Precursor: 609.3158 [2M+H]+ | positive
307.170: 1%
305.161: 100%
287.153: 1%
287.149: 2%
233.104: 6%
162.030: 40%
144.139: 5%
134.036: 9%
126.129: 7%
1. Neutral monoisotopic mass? 304.1535
2. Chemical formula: C15H20N4O3
3. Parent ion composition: C30H41N8O6+
4. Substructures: amide, pyridine, morpholine, imidazole
5. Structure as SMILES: CCC1CN(C(=O)c2ccc3[nH]c(=O)[nH]c3n2)CC(CC)O1
6. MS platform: Bruker timsTOF Pro 2
7. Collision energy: stepped 20/40/60 eV
8. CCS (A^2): 255.8
